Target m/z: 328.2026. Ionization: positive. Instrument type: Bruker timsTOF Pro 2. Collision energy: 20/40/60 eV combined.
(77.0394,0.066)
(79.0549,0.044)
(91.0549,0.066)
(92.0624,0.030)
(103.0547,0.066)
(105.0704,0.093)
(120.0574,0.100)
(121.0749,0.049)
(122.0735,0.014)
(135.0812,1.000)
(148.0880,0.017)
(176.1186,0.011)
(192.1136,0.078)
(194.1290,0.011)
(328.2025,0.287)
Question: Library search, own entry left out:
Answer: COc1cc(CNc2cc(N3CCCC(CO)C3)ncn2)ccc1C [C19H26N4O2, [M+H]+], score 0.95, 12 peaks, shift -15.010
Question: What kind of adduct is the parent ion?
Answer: [M+H]+
Question: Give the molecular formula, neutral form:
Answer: C19H25N3O2
Question: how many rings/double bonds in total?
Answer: 9
Question: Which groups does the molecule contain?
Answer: alcohol, methoxy, benzene ring, pyridine, piperidine
Question: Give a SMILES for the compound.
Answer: COc1cc(CNc2cccnc2N2CCC(O)CC2)ccc1C
